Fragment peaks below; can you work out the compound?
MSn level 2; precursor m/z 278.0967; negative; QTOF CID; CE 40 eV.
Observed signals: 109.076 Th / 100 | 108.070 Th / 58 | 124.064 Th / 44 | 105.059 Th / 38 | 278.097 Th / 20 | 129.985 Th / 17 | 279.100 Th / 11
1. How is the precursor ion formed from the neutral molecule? [M-H]-
2. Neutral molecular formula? C13H17N3O2S
3. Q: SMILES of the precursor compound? CCCn1cnc(S(=O)(=O)Nc2cccc(C)c2)c1
